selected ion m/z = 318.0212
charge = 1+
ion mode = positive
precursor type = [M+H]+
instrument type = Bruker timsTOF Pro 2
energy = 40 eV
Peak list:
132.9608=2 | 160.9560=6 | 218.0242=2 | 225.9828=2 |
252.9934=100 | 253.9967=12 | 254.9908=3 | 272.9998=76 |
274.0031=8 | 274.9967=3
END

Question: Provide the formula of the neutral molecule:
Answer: C12H10Cl2FN3O2
Question: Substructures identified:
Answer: amide; benzene ring; pyrrolidine; aryl chloride
Question: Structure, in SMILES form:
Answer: c1c(Cl)cc(Cl)c2oc(N3CC(F)CC3C(N)=O)nc12
